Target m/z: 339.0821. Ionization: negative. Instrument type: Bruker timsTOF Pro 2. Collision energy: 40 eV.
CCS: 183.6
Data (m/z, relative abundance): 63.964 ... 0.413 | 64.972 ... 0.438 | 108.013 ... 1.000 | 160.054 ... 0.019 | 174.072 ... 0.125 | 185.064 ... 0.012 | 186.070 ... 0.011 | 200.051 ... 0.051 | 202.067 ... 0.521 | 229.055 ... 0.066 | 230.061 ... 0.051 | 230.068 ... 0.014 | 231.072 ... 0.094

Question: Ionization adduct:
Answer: [M-H]-
Question: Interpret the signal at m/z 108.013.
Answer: C2H6NO2S-
Question: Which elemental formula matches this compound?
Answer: C15H17FN2O4S
Question: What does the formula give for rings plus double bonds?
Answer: 8
Question: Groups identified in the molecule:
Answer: amide; sulfonamide; benzene ring; furan; aryl fluoride
Question: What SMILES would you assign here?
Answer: Cc1cc(NC(=O)c2cc(S(=O)(=O)N(C)C)oc2C)ccc1F
